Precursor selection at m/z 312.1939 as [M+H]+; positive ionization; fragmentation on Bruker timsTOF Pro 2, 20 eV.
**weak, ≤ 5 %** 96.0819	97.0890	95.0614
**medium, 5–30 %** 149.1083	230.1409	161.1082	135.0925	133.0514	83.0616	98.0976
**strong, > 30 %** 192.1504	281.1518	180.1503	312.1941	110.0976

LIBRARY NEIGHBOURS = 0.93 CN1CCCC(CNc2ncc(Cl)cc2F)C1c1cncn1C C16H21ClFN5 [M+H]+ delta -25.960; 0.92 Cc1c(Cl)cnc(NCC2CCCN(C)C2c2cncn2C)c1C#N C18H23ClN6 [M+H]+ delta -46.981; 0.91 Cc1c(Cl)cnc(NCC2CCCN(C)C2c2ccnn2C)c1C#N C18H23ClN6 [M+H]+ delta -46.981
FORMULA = C16H21N7
FRAGMENTS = 281.1518 C15H17N6+, 192.1504 C11H18N3+, 180.1503 C10H18N3+
GROUPS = tertiary amine; nitrile; piperidine; pyrazole
SMILES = CN1CCCC(CNc2nccnc2C#N)C1c1ccnn1C
